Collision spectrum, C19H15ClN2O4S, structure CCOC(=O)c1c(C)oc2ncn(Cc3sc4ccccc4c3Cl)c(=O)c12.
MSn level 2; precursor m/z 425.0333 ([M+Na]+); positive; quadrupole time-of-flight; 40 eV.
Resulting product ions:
ABUNDANT [30-100%] | 180.988 339.044
LESS ABUNDANT [5-30%] | 141.011 425.036
